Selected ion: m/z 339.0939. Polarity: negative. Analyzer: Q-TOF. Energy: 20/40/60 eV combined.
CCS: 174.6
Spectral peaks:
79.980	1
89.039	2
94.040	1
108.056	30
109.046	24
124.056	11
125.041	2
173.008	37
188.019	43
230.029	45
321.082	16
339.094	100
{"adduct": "[M-H]-", "neutral_mass": "340.1005", "precursor_ion": "C14H16FN4O3S-", "fragments": "321.082 C14H14FN4O2S-, 230.029 C9H9FNO3S-, 188.019 C7H7FNO2S-, 173.008 C7H6FO2S-, 109.046 C7H6F-, 108.056 C5H6N3-", "formula": "C14H17FN4O3S", "rdbe": "8", "groups": "sulfonamide, benzene ring, aryl fluoride", "smiles": "Cc1ccc(S(=O)(=O)NCC2CCC(c3ncn[nH]3)O2)cc1F", "name": "3-fluoro-4-methyl-N-{[(2R,5S)-5-(1H-1,2,4-triazol-5-yl)oxolan-2-yl]methyl}benzene-1-sulfonamide"}
